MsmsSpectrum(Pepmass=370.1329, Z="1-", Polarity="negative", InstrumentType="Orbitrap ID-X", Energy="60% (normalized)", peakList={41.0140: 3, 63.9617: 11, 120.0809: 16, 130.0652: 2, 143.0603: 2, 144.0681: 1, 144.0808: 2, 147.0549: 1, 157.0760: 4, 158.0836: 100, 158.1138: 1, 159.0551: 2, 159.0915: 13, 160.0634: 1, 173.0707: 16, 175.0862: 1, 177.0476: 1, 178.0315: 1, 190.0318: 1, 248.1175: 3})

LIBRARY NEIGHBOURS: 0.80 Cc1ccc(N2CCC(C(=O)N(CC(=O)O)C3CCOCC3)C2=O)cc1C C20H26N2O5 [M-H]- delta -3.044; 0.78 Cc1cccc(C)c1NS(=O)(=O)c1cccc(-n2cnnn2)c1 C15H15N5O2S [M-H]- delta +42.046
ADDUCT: [M-H]-
FORMULA: C18H21N5O2S
SMILES: Cc1cccc(C)c1NS(=O)(=O)c1c(C)cc(C)c(-n2cnnn2)c1C
